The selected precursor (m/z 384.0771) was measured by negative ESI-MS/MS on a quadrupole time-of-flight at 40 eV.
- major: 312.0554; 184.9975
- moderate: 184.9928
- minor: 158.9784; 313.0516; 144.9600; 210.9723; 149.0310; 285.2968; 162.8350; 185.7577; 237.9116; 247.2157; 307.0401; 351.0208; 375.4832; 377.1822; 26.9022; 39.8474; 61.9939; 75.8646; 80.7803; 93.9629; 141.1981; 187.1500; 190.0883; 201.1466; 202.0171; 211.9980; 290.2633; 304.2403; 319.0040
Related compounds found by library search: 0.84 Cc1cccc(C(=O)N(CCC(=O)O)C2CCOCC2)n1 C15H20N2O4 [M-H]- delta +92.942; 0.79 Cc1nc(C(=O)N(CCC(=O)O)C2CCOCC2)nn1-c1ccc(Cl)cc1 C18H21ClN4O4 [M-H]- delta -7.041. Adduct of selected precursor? [M-H]-. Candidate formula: C18H21Cl2NO4. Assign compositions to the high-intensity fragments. 312.0554 C15H16Cl2NO2-, 210.9723 C10H5Cl2O-, 184.9928 C9H7Cl2-, 158.9784 C7H5Cl2-, 144.9600 C6H3Cl2-. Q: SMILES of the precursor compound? O=C(O)CCN(C(=O)C1CC1c1ccc(Cl)cc1Cl)C1CCOCC1.
